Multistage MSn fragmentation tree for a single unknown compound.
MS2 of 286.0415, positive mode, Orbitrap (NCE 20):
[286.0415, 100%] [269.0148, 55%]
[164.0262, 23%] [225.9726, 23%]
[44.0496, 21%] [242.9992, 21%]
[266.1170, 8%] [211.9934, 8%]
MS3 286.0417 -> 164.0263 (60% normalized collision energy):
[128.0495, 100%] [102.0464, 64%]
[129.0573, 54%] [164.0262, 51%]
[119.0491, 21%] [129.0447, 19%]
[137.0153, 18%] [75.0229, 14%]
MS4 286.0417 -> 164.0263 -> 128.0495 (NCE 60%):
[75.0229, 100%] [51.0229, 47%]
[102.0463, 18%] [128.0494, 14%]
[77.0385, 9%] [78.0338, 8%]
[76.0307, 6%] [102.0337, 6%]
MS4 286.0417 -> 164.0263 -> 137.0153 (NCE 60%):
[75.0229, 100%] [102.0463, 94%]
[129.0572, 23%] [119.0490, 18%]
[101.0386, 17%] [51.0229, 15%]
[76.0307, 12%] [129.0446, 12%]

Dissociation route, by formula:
C11H13ClN3O2S+ -(C2H6N2O2S)-> C9H7ClN+ -(ClH)-> C9H6N+
C11H13ClN3O2S+ -(C2H6N2O2S)-> C9H7ClN+ -(CHN)-> C8H6Cl+
Q: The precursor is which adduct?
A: [M+H]+
Q: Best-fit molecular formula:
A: C11H12ClN3O2S
Q: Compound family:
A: Organoheterocyclic compounds > Isoquinolines and derivatives
Q: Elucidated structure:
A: NCCNS(=O)(=O)c1ccc(Cl)c2ccncc12
